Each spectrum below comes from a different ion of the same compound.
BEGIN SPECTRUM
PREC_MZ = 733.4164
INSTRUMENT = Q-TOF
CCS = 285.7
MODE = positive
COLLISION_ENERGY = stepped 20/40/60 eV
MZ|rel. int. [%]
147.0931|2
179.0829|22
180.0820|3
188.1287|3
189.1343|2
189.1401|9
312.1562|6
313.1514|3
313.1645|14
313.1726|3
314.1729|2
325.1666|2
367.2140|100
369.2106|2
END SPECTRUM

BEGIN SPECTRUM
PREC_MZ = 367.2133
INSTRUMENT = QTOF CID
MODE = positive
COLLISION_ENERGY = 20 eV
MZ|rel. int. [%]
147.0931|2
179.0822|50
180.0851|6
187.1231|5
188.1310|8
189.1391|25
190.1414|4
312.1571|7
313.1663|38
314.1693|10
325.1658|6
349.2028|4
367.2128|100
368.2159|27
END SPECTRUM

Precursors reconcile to 366.2046 from 733.4164 as [2M+H]+; 366.2060 from 367.2133 as [M+H]+.
Question: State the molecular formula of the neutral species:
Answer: C21H26N4O2
Question: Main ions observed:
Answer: from the [M+H]+ precursor, 313.1663 C17H21N4O2+, 312.1571 C17H20N4O2+, 189.1391 C12H17N2+, 188.1310 C12H16N2+, 179.0822 C9H11N2O2+
Question: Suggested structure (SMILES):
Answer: CC1Cc2c(C(=O)N3CCN(CC4CC4)c4ccccc43)n[nH]c2C(C)O1
